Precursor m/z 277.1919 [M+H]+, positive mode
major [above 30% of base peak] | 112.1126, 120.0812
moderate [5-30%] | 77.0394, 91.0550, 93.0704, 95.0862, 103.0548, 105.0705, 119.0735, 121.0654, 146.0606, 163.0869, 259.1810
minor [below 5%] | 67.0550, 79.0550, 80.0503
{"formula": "C16H24N2O2", "fragments": "121.0654 C8H9O+; 120.0812 C8H10N+; 112.1126 C7H14N+", "smiles": "CCC1(CNC(=O)NCc2cccc(CO)c2)CCC1", "instrument": "Bruker timsTOF Pro 2", "collision_energy": "stepped 20/40/60 eV", "ccs": "169.5"}
